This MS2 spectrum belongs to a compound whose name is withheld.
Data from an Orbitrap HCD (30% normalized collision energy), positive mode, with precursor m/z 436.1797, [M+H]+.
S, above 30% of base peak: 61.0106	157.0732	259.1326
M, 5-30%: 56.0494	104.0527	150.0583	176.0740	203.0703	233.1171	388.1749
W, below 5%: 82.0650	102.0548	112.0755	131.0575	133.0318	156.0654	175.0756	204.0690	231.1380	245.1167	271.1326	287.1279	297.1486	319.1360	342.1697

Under [M+H]+, neutral M equals 436.1797 - 1.0073 = 435.1724 Da.
My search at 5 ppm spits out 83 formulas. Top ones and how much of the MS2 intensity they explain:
C13H31FN5O6PS +1.7 ppm, 100%
C18H25F4N5OS +1.9 ppm, 95%
C22H29NO6S +2.0 ppm, 100%
Result: C22H29NO6S (+2.0 ppm, RDBE 9). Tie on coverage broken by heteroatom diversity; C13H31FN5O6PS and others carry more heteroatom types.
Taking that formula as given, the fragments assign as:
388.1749 C21H26NO6+, loss of methanethiol (CH4S)
259.1326 C16H19O3+, loss of C6H11NO3S
233.1171 C14H17O3+, loss of C8H13NO3S
203.0703 C12H11O3+, loss of C10H19NO3S
157.0732 C7H11NO3+, loss of C15H19O3S
150.0583 C5H12NO2S+, loss of C17H18O4
104.0527 C4H10NS+, loss of C18H20O6
61.0106 C2H5S+, loss of C20H25NO6
56.0494 C3H6N+, loss of C19H24O6S
Cleaved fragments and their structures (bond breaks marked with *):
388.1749 *CCC(NC(=O)C(C)Oc1ccc2c(CCCC)cc(=O)oc2c1C)C(=O)O
259.1326 *C(C)Oc1ccc2c(CCCC)cc(=O)oc2c1C
233.1171 *Oc1ccc2c(CCCC)cc(=O)oc2c1C
157.0732 *CCC(NC(=O)C(*)C)C(=O)O
Likely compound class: Carboxylic acids and derivatives
The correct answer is EiM07-16990, C22H29NO6S, SMILES CCCCc1cc(=O)oc2c(C)c(OC(C)C(=O)NC(CCSC)C(=O)O)ccc12.
